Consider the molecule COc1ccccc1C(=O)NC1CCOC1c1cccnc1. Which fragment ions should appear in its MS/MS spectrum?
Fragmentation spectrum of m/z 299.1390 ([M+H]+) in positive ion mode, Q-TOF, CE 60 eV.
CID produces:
dominant (above 30% of base peak): m/z 77.0389 80.0498 92.0259 135.0445
intermediate (5-30%): m/z 79.0419 93.0573 103.0546 108.0449 120.0211 130.0657 131.0496 148.0760
